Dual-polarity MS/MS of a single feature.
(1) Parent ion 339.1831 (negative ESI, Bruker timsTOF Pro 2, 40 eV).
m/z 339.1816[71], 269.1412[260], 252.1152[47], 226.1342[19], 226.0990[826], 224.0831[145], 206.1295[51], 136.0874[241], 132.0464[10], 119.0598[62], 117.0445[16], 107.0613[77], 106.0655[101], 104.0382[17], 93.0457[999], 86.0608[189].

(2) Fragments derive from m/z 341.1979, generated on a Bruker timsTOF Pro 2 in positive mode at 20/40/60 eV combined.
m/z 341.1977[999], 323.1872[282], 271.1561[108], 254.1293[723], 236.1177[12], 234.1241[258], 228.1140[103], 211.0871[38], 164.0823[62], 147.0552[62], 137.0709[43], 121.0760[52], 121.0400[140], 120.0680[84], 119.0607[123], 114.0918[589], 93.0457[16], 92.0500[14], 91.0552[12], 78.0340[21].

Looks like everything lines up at 340.1904 from 339.1831 as [M-H]-, 340.1906 from 341.1979 as [M+H]+ neutral.
Formula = C19H24N4O2
Fragments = from the [M+H]+ precursor, 323.1872 C19H23N4O+, 254.1293 C15H16N3O+, 234.1241 C12H16N3O2+, 121.0400 C6H5N2O+, 114.0918 C6H12NO+
Smiles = Cc1ccc(NC(=O)c2ccc(NCCNC(=O)C(C)C)nc2)cc1
Name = N-(4-methylphenyl)-6-{[2-(2-methylpropanamido)ethyl]amino}pyridine-3-carboxamide
